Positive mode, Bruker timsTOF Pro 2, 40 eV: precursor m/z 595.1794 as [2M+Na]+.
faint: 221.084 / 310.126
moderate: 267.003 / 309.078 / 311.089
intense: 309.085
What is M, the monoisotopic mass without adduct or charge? 286.0954
Neutral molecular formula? C15H14N2O4
